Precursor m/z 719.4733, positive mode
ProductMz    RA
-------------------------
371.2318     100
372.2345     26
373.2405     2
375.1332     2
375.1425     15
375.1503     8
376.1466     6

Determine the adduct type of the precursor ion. [2M+Na]+. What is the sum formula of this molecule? C20H32N2O3. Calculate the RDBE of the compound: 6. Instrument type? Bruker timsTOF Pro 2. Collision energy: 40 eV. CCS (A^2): 272.1.
